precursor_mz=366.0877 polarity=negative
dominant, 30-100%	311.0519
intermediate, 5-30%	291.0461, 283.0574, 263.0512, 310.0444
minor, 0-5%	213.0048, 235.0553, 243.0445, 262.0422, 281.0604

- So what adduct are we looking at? [M-H]-
- Candidate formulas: C17H13F4N3O2 (+1.6 ppm), C8H20Cl2FN7O4 (+3.2 ppm), C11H24ClFNO7P (-3.6 ppm), C13H19ClF5NO3 (-6.5 ppm), C12H20ClFN5O3P (-7.2 ppm); 119 CHNOPSFCl formulas within 10 ppm
- Deduce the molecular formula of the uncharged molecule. C17H13F4N3O2
- Formula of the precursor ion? C17H12F4N3O2-
- Formula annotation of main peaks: 311.0519 C16H7F2N3O2-; 310.0444 C16H6F2N3O2-; 213.0048 C9H2F3NO2-
- Can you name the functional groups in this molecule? amide, methoxy, benzene ring, pyridine, imidazole, trifluoromethyl, aryl fluoride
- Structure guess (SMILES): COc1ccc(C(NC(=O)c2ccc3nccn3c2)C(F)(F)F)cc1F
- MS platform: Bruker timsTOF Pro 2
- CE: 40 eV
- Collision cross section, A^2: 182.8
